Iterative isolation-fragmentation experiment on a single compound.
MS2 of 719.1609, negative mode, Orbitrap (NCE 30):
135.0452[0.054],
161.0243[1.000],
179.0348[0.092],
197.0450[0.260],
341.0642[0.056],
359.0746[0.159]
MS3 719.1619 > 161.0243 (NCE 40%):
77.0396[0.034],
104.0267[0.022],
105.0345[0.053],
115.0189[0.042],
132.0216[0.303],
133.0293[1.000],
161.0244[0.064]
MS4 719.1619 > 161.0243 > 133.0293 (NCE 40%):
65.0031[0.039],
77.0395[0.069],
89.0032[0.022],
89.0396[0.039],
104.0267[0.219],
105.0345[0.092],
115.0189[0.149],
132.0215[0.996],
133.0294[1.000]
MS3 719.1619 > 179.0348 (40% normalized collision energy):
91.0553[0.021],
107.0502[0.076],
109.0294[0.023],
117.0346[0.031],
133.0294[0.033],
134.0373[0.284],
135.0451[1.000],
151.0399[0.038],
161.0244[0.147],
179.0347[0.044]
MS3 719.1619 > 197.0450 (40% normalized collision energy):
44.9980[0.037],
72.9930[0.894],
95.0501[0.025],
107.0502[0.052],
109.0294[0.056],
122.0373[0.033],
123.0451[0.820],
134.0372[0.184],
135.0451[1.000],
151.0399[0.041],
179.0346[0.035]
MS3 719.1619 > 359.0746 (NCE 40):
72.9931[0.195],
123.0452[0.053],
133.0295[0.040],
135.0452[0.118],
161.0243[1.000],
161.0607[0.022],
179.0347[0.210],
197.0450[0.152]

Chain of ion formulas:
C36H31O16- -(C27H26O13)-> C9H5O3- -(CO)-> C8H5O2-
C36H31O16- -(C27H24O12)-> C9H7O4-
C36H31O16- -(C27H22O11)-> C9H9O5-
C36H31O16- -(C18H16O8)-> C18H15O8-
- which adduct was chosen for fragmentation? [M-H]-
- Chemical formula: C36H32O16
- Which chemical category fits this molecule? Cyclobutane lignans
- What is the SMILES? O=C(O)C(Cc1ccc(O)c(O)c1)OC(=O)C1C(C(=O)OC(Cc2ccc(O)c(O)c2)C(=O)O)C(c2ccc(O)c(O)c2)C1c1ccc(O)c(O)c1
- Substance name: Sagerinic acid
